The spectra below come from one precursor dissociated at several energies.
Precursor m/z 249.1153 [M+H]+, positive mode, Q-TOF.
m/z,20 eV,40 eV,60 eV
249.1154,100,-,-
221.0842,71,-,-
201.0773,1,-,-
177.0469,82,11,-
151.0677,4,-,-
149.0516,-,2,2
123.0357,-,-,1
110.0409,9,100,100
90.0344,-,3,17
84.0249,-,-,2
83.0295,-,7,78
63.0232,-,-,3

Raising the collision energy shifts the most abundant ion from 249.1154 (C12H14FN4O+) to 110.0409 (C6H5FN+).
Assigned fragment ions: 221.0842 C10H10FN4O+; 110.0409 C6H5FN+
Give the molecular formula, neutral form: C12H13FN4O
Suggested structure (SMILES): c1(NCc2ncccc2F)cc(OCC)ncn1
